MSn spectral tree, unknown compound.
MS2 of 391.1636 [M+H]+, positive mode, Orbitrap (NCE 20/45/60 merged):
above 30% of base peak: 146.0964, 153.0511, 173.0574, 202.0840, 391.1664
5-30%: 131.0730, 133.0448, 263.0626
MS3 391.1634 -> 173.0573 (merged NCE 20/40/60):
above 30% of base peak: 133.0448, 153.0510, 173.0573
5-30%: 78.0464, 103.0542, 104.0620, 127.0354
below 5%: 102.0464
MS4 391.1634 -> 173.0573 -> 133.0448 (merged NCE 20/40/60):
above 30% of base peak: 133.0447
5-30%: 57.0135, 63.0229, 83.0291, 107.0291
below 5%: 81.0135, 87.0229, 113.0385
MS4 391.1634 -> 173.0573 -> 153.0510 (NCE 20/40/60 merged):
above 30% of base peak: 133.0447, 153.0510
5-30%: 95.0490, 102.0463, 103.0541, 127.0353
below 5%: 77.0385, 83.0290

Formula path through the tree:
C21H22F3N2O2+ -(C12H14N2O2)-> C9H8F3+ -(F2H2)-> C9H6F+
C21H22F3N2O2+ -(C12H14N2O2)-> C9H8F3+ -(FH)-> C9H7F2+
Top-ranked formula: C21H21F3N2O2. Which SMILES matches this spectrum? O=C1Nc2ccccc2C2(CCN(CCc3ccc(C(F)(F)F)cc3)CC2)O1.
